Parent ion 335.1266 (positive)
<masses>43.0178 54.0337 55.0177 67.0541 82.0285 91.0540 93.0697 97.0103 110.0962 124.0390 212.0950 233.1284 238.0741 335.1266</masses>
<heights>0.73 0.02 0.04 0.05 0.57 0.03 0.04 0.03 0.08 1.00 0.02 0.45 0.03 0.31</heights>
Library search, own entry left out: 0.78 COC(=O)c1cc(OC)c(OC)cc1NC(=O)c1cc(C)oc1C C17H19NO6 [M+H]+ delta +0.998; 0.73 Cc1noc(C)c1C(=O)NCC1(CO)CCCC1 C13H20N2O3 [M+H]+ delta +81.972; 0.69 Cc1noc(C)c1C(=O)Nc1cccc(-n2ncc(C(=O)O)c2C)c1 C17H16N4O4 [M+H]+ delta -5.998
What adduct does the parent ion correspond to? [M+H]+
Candidate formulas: C16H19ClN4O2 (-1.0 ppm), C12H17F3N6S (+1.7 ppm), C14H23O7P (+3.5 ppm); 38 CHNOPSFCl formulas within 5 ppm
Q: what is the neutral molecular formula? C16H19ClN4O2
What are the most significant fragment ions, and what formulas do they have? 233.1284 C13H17N2O2+, 124.0390 C6H6NO2+, 110.0962 C7H12N+, 93.0697 C7H9+, 82.0285 C4H4NO+, 67.0541 C5H7+
Annotated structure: Cc1noc(C)c1C(=O)N1C2CCC1CC(n1cc(Cl)cn1)C2
Instrument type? Orbitrap ID-X, MSn scans merged into one pseudo-MS2
CE: stepped or merged NCE 20/30/40/60
